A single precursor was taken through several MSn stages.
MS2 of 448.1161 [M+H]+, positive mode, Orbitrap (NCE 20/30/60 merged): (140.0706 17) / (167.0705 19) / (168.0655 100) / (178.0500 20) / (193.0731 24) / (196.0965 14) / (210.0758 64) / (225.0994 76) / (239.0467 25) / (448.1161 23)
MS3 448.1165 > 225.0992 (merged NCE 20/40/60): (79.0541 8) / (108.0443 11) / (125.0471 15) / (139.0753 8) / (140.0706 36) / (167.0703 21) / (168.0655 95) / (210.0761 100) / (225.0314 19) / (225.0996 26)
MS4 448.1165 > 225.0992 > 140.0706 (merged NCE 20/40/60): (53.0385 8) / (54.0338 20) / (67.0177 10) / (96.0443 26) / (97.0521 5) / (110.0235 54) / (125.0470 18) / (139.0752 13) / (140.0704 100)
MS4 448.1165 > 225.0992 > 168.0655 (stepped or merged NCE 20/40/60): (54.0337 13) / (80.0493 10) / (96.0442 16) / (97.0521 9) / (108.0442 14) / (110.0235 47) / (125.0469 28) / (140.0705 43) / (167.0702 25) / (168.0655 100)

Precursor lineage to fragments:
C22H23ClNO7+ -(C11H8ClO3)-> C11H15NO4+ -(C4H5O2)-> C7H10NO2+
C22H23ClNO7+ -(C11H8ClO3)-> C11H15NO4+ -(C3H5O)-> C8H10NO3+
Anyone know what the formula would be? C22H22ClNO7
Which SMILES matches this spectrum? O(C)c1cc(NC(=O)COc2cc3oc(=O)c(C)c(C)c3cc2Cl)cc(OC)c1OC
